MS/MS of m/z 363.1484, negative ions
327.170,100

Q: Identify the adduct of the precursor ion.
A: [M+Cl]-
Q: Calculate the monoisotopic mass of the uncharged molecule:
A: 328.1787
Q: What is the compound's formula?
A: C19H24N2O3
Q: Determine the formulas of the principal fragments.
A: 327.170 C19H23N2O3-
Q: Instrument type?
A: Orbitrap ID-X
Q: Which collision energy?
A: 20% (normalized)
